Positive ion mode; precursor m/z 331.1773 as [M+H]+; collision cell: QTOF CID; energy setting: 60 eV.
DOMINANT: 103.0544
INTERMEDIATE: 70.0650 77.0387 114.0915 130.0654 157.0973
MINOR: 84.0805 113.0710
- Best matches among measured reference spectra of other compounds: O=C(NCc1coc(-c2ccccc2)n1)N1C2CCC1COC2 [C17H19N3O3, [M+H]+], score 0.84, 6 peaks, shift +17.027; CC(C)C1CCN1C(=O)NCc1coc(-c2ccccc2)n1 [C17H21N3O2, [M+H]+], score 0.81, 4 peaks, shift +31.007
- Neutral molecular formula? C17H22N4O3
- Note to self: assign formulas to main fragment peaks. 157.0973 C7H13N2O2+, 130.0654 C9H8N+, 114.0915 C6H12NO+, 77.0387 C6H5+, 70.0650 C4H8N+
- Report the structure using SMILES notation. O=C(NCCN1CCOCC1)NCc1coc(-c2ccccc2)n1
